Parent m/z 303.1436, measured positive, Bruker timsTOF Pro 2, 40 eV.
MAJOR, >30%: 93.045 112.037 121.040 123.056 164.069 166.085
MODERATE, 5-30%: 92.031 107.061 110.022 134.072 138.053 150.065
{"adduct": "[M+H]+", "neutral_mass": "302.1354", "formula": "C13H17F3N4O", "rdbe": "6", "smiles": "Cc1cnc(C(=O)NCC2CCN(CC(F)(F)F)C2)cn1"}
